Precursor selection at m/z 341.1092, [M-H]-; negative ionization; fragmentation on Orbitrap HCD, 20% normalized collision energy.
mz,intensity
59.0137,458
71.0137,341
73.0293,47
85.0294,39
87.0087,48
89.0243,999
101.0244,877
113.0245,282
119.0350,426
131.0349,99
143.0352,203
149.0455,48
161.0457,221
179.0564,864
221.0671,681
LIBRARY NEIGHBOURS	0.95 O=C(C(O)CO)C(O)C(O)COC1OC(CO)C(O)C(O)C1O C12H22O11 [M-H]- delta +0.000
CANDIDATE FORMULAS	C12H22O11 (+0.8 ppm), C13H21ClF2N2O4 (+2.0 ppm), C9H23ClN8S2 (-3.2 ppm), C19H16F2N2O2 (-4.4 ppm); 37 CHNOPSFCl formulas within 5 ppm
FORMULA	C12H22O11
PRECURSOR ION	C12H21O11-
SMILES	OCC1OC(OCC2OC(O)(CO)C(O)C2O)C(O)C(O)C1O
